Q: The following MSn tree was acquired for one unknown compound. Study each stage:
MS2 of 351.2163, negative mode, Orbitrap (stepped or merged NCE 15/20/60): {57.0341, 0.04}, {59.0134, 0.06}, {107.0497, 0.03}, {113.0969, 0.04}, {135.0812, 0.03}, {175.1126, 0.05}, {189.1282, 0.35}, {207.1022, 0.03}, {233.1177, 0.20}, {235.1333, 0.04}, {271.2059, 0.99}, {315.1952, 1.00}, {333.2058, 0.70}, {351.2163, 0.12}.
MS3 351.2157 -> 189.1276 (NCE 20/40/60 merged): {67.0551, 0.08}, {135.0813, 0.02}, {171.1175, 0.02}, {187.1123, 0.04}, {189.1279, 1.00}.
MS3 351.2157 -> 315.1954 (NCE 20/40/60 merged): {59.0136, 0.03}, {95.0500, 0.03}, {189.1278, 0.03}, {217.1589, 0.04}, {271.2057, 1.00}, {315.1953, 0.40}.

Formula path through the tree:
C20H31O5- -(C7H14O4)-> C13H17O-
C20H31O5- -(H4O2)-> C20H27O3-
Question: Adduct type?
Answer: [M-H]-
Question: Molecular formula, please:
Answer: C20H32O5
Question: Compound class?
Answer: Fatty Acyls / Eicosanoids
Question: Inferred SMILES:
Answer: CCCCCC(O)C=CC1C(O)CC(=O)C1CC=CCCCC(=O)O
Question: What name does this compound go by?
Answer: Prostaglandin E2
Question: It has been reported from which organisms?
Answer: Larix sibirica, Populus candicans, Populus balsamifera and others
